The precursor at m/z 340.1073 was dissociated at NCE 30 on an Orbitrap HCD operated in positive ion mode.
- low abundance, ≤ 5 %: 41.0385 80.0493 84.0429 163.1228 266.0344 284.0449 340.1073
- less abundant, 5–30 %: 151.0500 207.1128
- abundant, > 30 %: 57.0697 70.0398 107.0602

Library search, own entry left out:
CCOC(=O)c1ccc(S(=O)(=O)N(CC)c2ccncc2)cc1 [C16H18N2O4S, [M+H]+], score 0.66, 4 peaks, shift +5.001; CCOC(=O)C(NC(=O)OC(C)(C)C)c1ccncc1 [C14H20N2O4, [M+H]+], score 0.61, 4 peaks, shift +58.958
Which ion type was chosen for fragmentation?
[M+H]+
Neutral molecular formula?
C13H17N5O4S
Give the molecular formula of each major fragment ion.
70.0398 C2H4N3+; 57.0697 C4H9+
Substructure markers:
57.0697 = butyl cation
Count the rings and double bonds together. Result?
8
Can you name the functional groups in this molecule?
sulfonamide, carbamate, benzene ring
Structure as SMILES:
CCCCOC(=O)Nc1ccc(S(=O)(=O)Nn2cnnc2)cc1
